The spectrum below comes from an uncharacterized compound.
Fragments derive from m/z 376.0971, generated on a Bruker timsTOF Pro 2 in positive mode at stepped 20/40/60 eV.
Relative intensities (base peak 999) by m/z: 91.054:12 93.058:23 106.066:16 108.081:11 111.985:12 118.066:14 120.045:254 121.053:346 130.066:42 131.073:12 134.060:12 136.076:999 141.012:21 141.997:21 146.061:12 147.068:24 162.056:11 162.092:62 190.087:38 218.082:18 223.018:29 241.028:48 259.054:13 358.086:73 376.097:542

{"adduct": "[M+H]+", "neutral_mass": "375.0889", "precursor_ion": "C17H18N3O5S+", "fragments": "358.086 C17H16N3O4S+, 241.028 C9H9N2O4S+, 190.087 C11H12NO2+, 162.092 C10H12NO+, 136.076 C8H10NO+, 130.066 C9H8N+, 121.053 C7H7NO+, 120.045 C7H6NO+", "neutral_losses": "H2O (water) to 358.086", "formula": "C17H17N3O5S", "rdbe": "11", "groups": "carboxylic acid, amide, lactam, methoxy, benzene ring, thiazole", "smiles": "OC(=O)c1csc(CNC(=O)C2CC(=O)N(c3ccccc3OC)C2)n1"}
